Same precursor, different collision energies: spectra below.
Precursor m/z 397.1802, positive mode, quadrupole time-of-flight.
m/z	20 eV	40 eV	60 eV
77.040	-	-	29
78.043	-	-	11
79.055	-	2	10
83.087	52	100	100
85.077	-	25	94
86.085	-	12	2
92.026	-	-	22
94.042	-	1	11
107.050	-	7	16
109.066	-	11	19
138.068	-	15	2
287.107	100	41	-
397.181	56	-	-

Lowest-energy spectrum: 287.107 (C12H19N2O4S+) on top. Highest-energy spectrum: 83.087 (C6H11+) on top.
Question: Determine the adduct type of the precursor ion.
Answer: [M+H]+
Question: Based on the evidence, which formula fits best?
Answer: C19H28N2O5S
Question: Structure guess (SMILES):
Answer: CCC1(C(=O)N2CCN(S(=O)(=O)c3cc(OC)ccc3OC)CC2)CCC1
